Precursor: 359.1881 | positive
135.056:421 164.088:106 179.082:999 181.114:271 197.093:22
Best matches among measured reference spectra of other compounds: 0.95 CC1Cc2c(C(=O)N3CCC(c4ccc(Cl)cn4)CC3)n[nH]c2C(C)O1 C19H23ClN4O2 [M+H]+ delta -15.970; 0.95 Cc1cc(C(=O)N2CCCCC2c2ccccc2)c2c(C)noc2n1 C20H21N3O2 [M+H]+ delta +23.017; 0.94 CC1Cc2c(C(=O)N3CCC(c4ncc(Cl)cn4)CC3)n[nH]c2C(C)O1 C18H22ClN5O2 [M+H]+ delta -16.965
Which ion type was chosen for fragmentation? [M+H]+
Predicted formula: C19H23FN4O2
Product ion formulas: 181.114 C10H14FN2+; 179.082 C9H11N2O2+; 164.088 C10H11FN+
Connectivity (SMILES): CC1Cc2c(C(=O)N3CCC(c4ccc(F)cn4)CC3)n[nH]c2C(C)O1
Instrument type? Bruker timsTOF Pro 2
CE: 40 eV
CCS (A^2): 187.1
